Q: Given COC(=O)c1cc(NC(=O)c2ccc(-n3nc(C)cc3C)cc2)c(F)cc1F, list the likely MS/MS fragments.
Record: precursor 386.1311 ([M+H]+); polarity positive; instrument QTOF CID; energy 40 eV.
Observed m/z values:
> 30 % at m/z 199.0874 334.0992 354.1058 [C19H14F2N3O2+].
5–30 % at m/z 171.0924 173.1080 182.0052 [C8H2F2NO2+] 186.0367 [C8H6F2NO2+] 197.0717 306.1043 386.1314 [C20H18F2N3O3+].
≤ 5 % at m/z 117.0575 130.0658 132.0814 157.0102 [C7H3F2O2+] 158.0605 213.1024.
CCS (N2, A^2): 182.6
